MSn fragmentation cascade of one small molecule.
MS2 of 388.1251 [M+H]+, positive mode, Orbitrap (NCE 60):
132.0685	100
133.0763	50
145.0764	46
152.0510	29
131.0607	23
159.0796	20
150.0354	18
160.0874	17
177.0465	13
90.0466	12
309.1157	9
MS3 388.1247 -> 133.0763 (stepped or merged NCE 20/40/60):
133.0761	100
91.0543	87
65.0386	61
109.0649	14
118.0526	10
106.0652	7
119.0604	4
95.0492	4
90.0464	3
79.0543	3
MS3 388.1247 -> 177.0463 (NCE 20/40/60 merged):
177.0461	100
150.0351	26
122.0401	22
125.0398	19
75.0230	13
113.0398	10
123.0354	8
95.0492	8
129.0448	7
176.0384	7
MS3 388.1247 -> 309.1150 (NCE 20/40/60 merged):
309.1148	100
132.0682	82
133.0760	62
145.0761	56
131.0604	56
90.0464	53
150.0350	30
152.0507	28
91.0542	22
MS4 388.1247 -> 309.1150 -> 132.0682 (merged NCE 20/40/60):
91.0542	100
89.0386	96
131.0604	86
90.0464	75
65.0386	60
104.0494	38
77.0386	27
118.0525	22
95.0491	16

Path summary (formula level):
C18H19FN5O2S+ -(CH5NOS)-> C17H14FN4O+
Q: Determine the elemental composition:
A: C18H18FN5O2S
Q: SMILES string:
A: COc1cc(F)ccc1-c1ncnc(Nc2cccc(CS(C)(=N)=O)c2)n1
Q: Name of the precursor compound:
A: Atuveciclib
